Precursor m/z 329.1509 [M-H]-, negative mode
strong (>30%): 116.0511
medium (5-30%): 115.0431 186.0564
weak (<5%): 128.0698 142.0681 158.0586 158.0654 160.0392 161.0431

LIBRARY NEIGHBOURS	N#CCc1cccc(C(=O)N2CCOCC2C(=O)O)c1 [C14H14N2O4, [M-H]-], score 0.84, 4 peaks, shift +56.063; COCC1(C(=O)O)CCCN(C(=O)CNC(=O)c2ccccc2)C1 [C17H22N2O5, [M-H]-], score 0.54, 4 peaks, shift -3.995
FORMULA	C18H22N2O4
FRAGMENTS	186.0564 C11H8NO2-, 116.0511 C8H6N-, 115.0431 C8H5N-
SMILES	CC1CN(C(=O)C(C)OC(=O)c2cc3ccccc3[nH]2)CC(C)O1
NAME	1-(2,6-dimethylmorpholin-4-yl)-1-oxopropan-2-yl 1H-indole-2-carboxylate
INSTRUMENT	Bruker timsTOF Pro 2
COLLISION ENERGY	40 eV
CCS	179.1
